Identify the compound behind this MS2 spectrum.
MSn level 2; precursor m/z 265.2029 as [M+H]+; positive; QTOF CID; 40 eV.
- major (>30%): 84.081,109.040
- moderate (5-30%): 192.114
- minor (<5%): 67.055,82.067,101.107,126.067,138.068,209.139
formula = C14H24N4O
smiles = Cc1cc(C(=O)N2CCCC(N)C2)nn1C(C)(C)C
